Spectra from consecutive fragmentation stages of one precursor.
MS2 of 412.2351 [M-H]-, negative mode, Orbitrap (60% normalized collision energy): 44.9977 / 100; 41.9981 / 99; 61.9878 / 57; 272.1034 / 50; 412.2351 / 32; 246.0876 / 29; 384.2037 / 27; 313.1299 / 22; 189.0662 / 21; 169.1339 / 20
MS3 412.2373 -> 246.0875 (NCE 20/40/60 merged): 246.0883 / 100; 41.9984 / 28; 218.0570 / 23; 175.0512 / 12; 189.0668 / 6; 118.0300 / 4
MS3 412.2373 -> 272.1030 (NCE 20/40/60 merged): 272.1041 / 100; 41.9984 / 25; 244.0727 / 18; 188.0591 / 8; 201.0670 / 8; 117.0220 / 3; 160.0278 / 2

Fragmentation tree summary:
C22H30N5O3- -(C10H18N2)-> C12H12N3O3-
C22H30N5O3- -(C8H16N2)-> C14H14N3O3-
- Composition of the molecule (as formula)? C22H31N5O3
- Putative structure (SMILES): CCn1c(=O)[nH]c2cc(C(=O)N(C)C3CCN(C4CCN(C)CC4)C3)ccc2c1=O
